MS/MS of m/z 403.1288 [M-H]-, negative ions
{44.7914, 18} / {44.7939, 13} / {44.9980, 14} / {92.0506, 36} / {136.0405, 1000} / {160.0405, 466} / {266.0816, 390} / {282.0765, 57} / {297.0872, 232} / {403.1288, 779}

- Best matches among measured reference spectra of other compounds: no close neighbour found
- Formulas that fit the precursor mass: C24H21FN2OS (+0.5 ppm), C16H17FN8O4 (+1.0 ppm), C23H20N2O5 (-2.8 ppm), C12H25FN4O8S (-4.0 ppm); 88 CHNOPSFCl formulas within 5 ppm
- Formula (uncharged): C23H20N2O5
- Which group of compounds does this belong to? Amino acids, peptides, and analogues
- Suggested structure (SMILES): O=C(O)c1ccc(NC(=O)C(Cc2ccc(O)cc2)NC(=O)c2ccccc2)cc1
- Which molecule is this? bentiromide
- Instrument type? Orbitrap ID-X
- Which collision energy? NCE 20%
